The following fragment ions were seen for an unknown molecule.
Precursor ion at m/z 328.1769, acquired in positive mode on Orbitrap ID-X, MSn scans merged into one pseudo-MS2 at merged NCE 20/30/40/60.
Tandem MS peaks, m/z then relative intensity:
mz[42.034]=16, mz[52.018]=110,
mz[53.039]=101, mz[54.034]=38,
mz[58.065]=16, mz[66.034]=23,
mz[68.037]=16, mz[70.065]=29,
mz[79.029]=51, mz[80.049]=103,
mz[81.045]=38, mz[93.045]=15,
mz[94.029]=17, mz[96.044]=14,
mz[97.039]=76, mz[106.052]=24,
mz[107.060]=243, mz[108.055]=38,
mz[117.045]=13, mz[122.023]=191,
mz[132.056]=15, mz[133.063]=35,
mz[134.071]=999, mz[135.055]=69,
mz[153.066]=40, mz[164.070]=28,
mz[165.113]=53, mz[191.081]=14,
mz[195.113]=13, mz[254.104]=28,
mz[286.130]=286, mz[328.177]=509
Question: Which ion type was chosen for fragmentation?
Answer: [M+H]+
Question: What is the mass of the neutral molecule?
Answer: 327.1695
Question: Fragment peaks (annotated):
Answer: 286.130 C14H16N5O2+; 134.071 C7H8N3+; 122.023 C6H4NO2+; 107.060 C6H7N2+; 52.018 C3H2N+
Question: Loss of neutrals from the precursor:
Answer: C3H6 (propene) to 286.130
Question: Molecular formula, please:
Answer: C17H21N5O2
Question: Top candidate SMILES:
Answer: O=C(c1ccc(OC(C)C)nc1)N(C)C1CN(c2cnccn2)C1
